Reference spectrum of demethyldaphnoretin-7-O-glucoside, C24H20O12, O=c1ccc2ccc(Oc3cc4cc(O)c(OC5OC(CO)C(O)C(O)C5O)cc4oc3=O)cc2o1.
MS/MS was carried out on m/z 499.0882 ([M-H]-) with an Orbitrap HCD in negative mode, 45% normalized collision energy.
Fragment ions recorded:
337.035 <1000> <C18H9O7->
192.006 <114> <C9H4O5->
336.027 <45> <C18H8O7->
309.040 <40> <C17H9O6->
281.045 <32>
190.998 <20> <C9H3O5->
